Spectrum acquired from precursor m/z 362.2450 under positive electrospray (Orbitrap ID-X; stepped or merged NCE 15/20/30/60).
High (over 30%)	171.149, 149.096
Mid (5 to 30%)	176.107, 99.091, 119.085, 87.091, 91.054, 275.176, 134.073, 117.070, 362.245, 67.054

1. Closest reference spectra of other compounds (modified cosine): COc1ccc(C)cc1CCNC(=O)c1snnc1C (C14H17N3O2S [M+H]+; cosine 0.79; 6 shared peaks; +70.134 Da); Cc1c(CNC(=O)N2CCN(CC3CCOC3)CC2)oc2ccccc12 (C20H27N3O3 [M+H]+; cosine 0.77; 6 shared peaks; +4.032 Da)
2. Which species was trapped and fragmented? [M+H]+
3. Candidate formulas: C17H32FN3O4 (+0.1 ppm), C13H31N9OS (+1.4 ppm), C20H31N3O3 (+3.3 ppm), C18H33F2N3S (+3.9 ppm), C10H29F2N9O3 (+4.4 ppm); 9 CHNOPSFCl formulas within 5 ppm
4. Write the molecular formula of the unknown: C20H31N3O3
5. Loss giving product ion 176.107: C9H18N2O2
6. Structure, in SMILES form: COc1ccc(C)cc1C(C)NC(=O)N1CCN(C2CCOCC2)CC1
